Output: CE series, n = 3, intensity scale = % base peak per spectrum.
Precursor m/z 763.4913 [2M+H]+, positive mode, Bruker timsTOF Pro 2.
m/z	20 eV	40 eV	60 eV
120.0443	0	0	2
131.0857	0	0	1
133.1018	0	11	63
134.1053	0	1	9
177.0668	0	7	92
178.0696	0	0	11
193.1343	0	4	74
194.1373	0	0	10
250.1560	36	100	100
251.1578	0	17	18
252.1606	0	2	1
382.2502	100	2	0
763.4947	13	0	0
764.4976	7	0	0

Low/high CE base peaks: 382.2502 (C23H32N3O2+) / 250.1560 (C13H20N3O2+).
Fragments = 382.2502 C23H32N3O2+, 250.1560 C13H20N3O2+, 193.1343 C11H17N2O+, 177.0668 C9H9N2O2+, 133.1018 C10H13+
Formula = C23H31N3O2
Smiles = CCN(CC)C(=O)c1cccc(NC(=O)CNC(C)c2cc(C)ccc2C)c1
